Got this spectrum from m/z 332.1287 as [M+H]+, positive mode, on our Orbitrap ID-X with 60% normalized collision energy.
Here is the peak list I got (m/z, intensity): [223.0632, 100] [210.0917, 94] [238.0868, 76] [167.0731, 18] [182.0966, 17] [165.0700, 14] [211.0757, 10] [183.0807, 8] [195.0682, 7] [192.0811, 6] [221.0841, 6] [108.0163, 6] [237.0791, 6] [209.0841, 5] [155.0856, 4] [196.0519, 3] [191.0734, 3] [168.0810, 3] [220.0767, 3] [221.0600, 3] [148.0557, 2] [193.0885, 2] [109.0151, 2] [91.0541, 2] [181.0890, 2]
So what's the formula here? C21H17NO3. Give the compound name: BHPI. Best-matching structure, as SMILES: Cc1cccc2c1NC(=O)C2(c1ccc(O)cc1)c1ccc(O)cc1.
